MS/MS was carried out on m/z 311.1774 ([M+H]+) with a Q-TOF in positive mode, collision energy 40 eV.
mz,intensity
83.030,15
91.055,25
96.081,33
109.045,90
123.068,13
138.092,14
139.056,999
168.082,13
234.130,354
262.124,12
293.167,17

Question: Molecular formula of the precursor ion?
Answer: C16H24FN2O3+
Question: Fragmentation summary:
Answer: 234.130 C14H17FNO+; 139.056 C8H8FO+; 109.045 C7H6F+
Question: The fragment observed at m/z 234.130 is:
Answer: C14H17FNO+
Question: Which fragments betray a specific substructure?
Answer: 109.045 = fluorobenzyl
Question: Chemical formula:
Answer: C16H23FN2O3
Question: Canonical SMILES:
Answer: CNC(=O)CC1(O)CCCN(Cc2cc(F)cc(OC)c2)C1
